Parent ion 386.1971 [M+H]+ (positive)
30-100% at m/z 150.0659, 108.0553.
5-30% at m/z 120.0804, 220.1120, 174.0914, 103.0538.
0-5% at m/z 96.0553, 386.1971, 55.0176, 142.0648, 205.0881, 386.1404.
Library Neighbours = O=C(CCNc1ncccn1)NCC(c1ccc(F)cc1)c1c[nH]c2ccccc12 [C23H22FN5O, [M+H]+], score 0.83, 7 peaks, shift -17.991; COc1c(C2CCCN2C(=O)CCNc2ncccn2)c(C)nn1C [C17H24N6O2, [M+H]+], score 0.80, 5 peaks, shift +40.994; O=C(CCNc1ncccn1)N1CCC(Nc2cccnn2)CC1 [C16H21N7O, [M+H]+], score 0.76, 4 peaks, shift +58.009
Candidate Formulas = C15H27N7O3S (+0.6 ppm), C19H28FNO6 (-0.6 ppm), C23H23N5O (-1.1 ppm), C17H28ClF4N3 (-2.5 ppm), C12H25F2N7O5 (+3.4 ppm); 28 CHNOPSFCl formulas within 5 ppm
Formula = C23H23N5O
Precursor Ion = C23H24N5O+
Rdbe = 15
Smiles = c1ccc2[nH]cc(C(CNC(=O)CCNc3ncccn3)c3ccccc3)c2c1
Instrument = Orbitrap ID-X
Collision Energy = NCE 20/30/60 merged
